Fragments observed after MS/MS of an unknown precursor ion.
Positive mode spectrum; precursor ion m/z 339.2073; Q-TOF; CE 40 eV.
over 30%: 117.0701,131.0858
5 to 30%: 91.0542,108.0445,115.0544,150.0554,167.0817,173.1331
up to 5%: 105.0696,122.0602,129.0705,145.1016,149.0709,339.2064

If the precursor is [M+H]+, then M = 339.2073 - 1.0073 = 338.2000 Da.
Of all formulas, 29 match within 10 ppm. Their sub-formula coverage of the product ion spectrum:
C18H27FN2O3 -1.6 ppm, 100%
C21H26N2O2 +1.8 ppm, 100%
C18H30N2O2S -8.2 ppm, 100%
Coverage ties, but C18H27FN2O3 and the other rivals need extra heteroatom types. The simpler C21H26N2O2 is right (+1.8 ppm; RDBE 10).
Peak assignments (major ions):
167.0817 C8H11N2O2+, loss of C13H16
150.0554 C8H8NO2+, loss of C13H19N
131.0858 C10H11+, loss of C11H16N2O2
117.0701 C9H9+, loss of C12H18N2O2
115.0544 C9H7+, loss of C12H20N2O2
108.0445 C6H6NO+, loss of C15H21NO
91.0542 C7H7+, loss of C14H20N2O2; benzyl/tropylium
We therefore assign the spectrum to CC1(C)CCc2ccccc2C(NC(=O)CCc2ccc(=O)[nH]c2)C1, a compound of formula C21H26N2O2.
